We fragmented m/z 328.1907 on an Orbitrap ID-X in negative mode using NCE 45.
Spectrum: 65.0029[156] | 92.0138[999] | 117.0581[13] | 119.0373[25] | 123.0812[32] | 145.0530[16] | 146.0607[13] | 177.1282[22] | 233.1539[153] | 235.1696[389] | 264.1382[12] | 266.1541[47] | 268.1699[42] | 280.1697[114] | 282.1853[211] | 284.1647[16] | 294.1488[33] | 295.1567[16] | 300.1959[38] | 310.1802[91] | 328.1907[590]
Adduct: [M-H]-
Annotation, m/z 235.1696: C15H23O2-
Which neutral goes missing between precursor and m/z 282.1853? CH2O2
Assigned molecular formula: C20H27NO3
Unsaturation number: 8
Functional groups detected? alcohol, nitrile, epoxide, steroid-type tetracycle
Assigned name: Trilostane
Output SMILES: CC12CCC3C(CCC45OC4C(O)=C(C#N)CC35C)C1CCC2O
